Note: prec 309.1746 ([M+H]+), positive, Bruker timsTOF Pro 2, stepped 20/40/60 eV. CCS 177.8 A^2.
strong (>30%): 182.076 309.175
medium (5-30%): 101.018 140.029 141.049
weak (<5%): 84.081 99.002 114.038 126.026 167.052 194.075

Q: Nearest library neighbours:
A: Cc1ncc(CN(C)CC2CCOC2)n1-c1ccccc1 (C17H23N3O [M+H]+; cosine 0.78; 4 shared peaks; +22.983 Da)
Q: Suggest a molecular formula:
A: C15H24N4OS
Q: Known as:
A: 4-methyl-N-{[2-methyl-6-(propan-2-yl)imidazo[2,1-b][1,3,4]thiadiazol-5-yl]methyl}oxan-4-amine
Q: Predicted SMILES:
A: Cc1nn2c(CNC3(C)CCOCC3)c(C(C)C)nc2s1
